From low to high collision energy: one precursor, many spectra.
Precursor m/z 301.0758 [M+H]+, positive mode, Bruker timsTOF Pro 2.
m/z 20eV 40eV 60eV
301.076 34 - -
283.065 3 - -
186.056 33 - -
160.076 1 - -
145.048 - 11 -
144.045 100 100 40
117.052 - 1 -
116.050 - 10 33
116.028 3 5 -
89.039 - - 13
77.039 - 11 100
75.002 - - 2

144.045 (C9H6NO+) is most intense at low collision energy but is overtaken by 77.039 (C6H5+) at high collision energy.
{"fragments": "186.056 C11H8NO2+, 144.045 C9H6NO+, 116.050 C8H6N+, 77.039 C6H5+", "formula": "C14H12N4O2S", "smiles": "Cc1nnc(NC(=O)c2c(-c3ccccc3)noc2C)s1"}
